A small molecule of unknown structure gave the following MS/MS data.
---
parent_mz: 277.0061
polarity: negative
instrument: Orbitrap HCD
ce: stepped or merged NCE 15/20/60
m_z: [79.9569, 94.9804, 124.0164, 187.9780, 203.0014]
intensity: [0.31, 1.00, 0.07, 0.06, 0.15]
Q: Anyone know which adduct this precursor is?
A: [M-H]-
Q: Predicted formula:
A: C6H14O8S2
Q: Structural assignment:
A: O(CC(O)C(O)COS(C)(=O)=O)S(C)(=O)=O
Q: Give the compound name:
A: Treosulfan
